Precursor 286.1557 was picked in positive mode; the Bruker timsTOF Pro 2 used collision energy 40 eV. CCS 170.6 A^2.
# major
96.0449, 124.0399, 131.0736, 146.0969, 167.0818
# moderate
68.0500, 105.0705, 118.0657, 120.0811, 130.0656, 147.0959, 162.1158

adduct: [M+H]+
neutral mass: 285.1477
candidate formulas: C11H22F3N3S (-0.8 ppm), C16H19N3O2 (+2.4 ppm), C13H23ClF3N (+4.6 ppm); 20 CHNOPSFCl formulas within 10 ppm
formula: C16H19N3O2
groups: amide; aniline nitrogen; benzene ring
smiles: Cc1nc(C)c(C(=O)N2CCN(C)c3ccccc3C2)o1
name: 4-(2,4-dimethyl-1,3-oxazole-5-carbonyl)-1-methyl-2,3,4,5-tetrahydro-1H-1,4-benzodiazepine
